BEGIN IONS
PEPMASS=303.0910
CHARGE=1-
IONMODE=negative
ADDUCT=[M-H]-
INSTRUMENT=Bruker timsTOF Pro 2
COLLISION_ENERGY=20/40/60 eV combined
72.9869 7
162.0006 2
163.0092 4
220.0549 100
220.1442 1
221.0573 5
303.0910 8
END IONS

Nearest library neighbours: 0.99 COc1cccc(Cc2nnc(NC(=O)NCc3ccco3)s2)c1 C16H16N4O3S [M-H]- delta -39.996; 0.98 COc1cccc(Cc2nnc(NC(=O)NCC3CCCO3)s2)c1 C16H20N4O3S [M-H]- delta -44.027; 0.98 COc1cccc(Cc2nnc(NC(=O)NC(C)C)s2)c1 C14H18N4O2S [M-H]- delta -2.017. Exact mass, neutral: 304.0994. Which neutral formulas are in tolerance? C13H20O6S (+0.7 ppm), C14H16N4O2S (-3.7 ppm), C10H17F4N2O2P (+6.2 ppm), C11H23ClFO4P (-7.8 ppm), C12H23Cl2FO3 (-8.4 ppm); 55 CHNOPSFCl formulas within 10 ppm. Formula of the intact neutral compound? C14H16N4O2S. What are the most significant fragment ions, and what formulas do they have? 220.0549 C10H10N3OS-, 163.0092 C6H3N4S-. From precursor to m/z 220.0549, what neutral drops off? C4H5NO. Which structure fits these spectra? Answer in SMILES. COc1cccc(Cc2nnc(NC(=O)NC3CC3)s2)c1. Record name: 3-cyclopropyl-1-{5-[(3-methoxyphenyl)methyl]-1,3,4-thiadiazol-2-yl}urea.
